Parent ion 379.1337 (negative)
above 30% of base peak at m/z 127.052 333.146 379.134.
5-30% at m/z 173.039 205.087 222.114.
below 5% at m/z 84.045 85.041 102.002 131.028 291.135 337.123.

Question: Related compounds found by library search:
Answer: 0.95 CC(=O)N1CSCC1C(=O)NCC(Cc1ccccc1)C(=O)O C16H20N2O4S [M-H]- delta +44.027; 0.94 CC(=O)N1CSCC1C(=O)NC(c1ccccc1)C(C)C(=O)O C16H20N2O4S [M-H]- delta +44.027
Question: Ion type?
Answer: [M-H]-
Question: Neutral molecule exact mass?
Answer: 380.1406
Question: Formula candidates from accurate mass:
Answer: C18H24N2O5S (+1.0 ppm), C10H24Cl2F2N8O (-2.2 ppm), C17H27Cl2FN2O2 (-6.3 ppm); 121 CHNOPSFCl formulas within 10 ppm
Question: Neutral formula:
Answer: C18H24N2O5S
Question: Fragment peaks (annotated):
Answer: 333.146 C17H21N2O5-; 222.114 C12H16NO3-; 205.087 C12H13O3-; 173.039 C6H9N2O2S-; 127.052 C5H7N2O2-; 102.002 C3H4NOS-; 84.045 C4H6NO-
Question: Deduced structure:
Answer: CCOc1ccc(CC(CNC(=O)C2CSCN2C(C)=O)C(=O)O)cc1
Question: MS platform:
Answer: Bruker timsTOF Pro 2
Question: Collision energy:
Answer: stepped 20/40/60 eV
Question: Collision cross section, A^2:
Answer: 197.7
